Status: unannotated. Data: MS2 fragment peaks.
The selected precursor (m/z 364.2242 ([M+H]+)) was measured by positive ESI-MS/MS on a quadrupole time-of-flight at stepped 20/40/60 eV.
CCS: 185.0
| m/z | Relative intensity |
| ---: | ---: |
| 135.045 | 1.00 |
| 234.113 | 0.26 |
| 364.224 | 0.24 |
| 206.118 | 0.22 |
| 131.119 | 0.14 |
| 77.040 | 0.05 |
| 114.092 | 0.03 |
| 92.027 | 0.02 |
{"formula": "C19H29N3O4", "name": "2-[(2-methoxyphenyl)formamido]-3-methyl-N-[(4-methylmorpholin-2-yl)methyl]butanamide", "smiles": "COc1ccccc1C(=O)NC(C(=O)NCC1CN(C)CCO1)C(C)C"}
